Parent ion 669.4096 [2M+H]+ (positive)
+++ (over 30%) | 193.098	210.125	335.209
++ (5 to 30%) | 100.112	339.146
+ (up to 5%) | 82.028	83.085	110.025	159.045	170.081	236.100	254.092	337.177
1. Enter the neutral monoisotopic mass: 334.2005
2. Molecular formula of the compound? C17H26N4O3
3. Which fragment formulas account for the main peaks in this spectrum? 335.209 C17H27N4O3+; 210.125 C10H16N3O2+; 193.098 C10H13N2O2+; 100.112 C6H14N+
4. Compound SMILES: C1CC(NC(=O)NC2CCCCC2)CCN1C(=O)c1cc(C)no1
5. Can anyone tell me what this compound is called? 1-cyclohexyl-3-[1-(3-methyl-1,2-oxazole-5-carbonyl)piperidin-4-yl]urea
6. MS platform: Bruker timsTOF Pro 2
7. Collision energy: 20/40/60 eV combined
8. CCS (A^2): 263.1
